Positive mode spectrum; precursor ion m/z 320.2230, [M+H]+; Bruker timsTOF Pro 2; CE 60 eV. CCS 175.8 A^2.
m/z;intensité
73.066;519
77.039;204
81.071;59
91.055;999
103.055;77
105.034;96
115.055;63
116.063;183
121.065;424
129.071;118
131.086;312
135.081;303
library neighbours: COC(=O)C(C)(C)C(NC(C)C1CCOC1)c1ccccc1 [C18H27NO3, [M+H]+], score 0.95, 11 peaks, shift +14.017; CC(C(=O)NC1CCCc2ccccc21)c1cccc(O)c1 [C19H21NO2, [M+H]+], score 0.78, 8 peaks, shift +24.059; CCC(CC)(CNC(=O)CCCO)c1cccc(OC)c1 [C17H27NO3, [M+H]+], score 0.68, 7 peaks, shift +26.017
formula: C19H29NO3
precursor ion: C19H30NO3+
smiles: COC(=O)C(C)(C)C(NC1CCC(OC)CC1)c1ccccc1
